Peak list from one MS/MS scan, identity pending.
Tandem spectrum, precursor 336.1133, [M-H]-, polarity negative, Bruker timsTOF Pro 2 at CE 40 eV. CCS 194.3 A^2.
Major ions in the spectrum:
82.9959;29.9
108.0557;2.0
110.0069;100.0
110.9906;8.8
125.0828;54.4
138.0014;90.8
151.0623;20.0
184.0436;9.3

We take [M-H]-, so the intact neutral weighs 336.1133 + 1.0073 = 337.1206 Da.
Elemental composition C14H19N5O3S (-0.8 ppm, RDBE 8), picked from 61 formulas within 10 ppm.
Fragment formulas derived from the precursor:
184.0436 C8H10NO2S-, loss of C6H8N4O
151.0623 C6H7N4O-, loss of C8H11NO2S
138.0014 C6H4NOS-, loss of C8H14N4O2
125.0828 C5H9N4-, loss of C9H9NO3S
110.0069 C5H4NS-, loss of C9H14N4O3
Explained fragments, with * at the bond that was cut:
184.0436 *Nc1cc(C)c(C(=O)OCC)s1
151.0623 *C(=O)NCCCc1nc[nH]n1
125.0828 *NCCCc1nc[nH]n1
110.0069 *Nc1cc(C)c(*)s1
Identified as CCOC(=O)c1sc(NC(=O)NCCCc2nc[nH]n2)cc1C (molecular formula C14H19N5O3S).
